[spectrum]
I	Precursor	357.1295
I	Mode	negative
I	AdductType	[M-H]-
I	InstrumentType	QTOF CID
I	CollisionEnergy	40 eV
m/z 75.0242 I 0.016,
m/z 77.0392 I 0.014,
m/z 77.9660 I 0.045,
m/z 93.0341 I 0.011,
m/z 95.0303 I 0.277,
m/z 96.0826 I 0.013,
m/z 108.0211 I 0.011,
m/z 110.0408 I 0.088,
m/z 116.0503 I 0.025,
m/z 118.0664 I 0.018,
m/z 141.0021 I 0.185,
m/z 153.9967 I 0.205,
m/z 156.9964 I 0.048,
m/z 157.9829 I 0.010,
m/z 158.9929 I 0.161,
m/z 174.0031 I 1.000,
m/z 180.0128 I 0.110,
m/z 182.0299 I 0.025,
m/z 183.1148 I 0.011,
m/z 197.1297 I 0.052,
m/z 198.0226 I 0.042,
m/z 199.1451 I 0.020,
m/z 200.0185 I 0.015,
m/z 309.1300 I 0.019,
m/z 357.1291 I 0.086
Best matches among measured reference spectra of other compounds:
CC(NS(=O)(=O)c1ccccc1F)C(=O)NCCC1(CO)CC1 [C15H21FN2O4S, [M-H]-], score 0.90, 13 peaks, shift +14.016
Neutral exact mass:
358.1363
Candidate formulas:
C15H21F2N4O2P (-0.7 ppm), C16H23FN2O4S (+1.5 ppm), C11H18F4N6O3 (-2.4 ppm); 90 CHNOPSFCl formulas within 10 ppm
Neutral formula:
C16H23FN2O4S
What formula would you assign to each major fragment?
197.1297 C10H17N2O2-; 180.0128 C8H6NO2S-; 174.0031 C6H5FNO2S-; 158.9929 C6H4FO2S-; 153.9967 C6H4NO2S-; 141.0021 C6H5O2S-; 95.0303 C6H4F-; 77.9660 NO2S-
rdbe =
6
Structure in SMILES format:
COC(C1CC1)C(C)NC(=O)C(C)NS(=O)(=O)c1ccccc1F
